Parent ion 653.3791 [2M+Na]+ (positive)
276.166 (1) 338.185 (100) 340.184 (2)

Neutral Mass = 315.1947
Formula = C18H25N3O2
Fragments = 338.185 C18H25N3NaO2+
Instrument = Bruker timsTOF Pro 2
Collision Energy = 20/40/60 eV combined
Ccs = 240.0
